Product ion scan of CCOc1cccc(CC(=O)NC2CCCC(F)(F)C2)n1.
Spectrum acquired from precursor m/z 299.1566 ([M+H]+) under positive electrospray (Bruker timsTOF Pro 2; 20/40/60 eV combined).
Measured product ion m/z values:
[
299.157,1.00 <C15H21F2N2O2+>
136.076,0.54 <C8H10NO+>
80.050,0.28
108.045,0.24 <C6H6NO+>
164.071,0.14 <C9H10NO2+>
135.056,0.12 <C7H7N2O+>
163.087,0.06 <C9H11N2O+>
81.034,0.06
]
Collision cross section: 172.6
